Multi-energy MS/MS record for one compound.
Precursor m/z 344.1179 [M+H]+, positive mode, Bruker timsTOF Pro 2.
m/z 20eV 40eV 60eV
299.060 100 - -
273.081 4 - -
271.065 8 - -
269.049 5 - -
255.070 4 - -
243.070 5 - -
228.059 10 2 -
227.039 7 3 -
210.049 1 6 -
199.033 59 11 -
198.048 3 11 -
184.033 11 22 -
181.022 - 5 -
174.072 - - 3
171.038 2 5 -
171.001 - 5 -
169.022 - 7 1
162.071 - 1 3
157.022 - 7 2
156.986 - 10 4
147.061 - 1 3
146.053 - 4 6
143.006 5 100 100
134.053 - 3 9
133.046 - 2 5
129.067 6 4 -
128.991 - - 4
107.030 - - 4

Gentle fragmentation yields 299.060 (C13H13ClFN2O3+) as the main ion, while stronger fragmentation makes 143.006 (C7H5ClF+) the main ion.
{"fragments": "299.060 C13H13ClFN2O3+; 199.033 C10H9ClFO+; 198.048 C10H10ClFN+; 184.033 C9H8ClFN+; 143.006 C7H5ClF+", "formula": "C15H19ClFN3O3", "smiles": "C1(NCC(=O)NC(=O)NCC)CCOC1c1ccc(Cl)c(F)c1"}
